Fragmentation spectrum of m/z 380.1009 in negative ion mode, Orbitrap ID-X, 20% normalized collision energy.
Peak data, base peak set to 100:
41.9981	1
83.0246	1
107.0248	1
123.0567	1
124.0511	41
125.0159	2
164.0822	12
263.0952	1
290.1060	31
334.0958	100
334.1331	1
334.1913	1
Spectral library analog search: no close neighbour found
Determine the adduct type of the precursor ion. [M+HCOO]-
Formulas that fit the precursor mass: C10H19F2NO9 (-0.3 ppm), C13H22Cl2F3NO (-1.1 ppm), C9H15ClFN9O2 (+1.7 ppm), C16H18ClN3O3 (-2.9 ppm); 35 CHNOPSFCl formulas within 5 ppm
Elemental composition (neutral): C16H18ClN3O3
What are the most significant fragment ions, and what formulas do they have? 334.0958 C16H17ClN3O3-, 290.1060 C15H17ClN3O-, 124.0511 C5H6N3O-
Structural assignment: CC(C)(Cc1ccccc1Cl)NC(=O)Cn1ccc(C(=O)O)n1
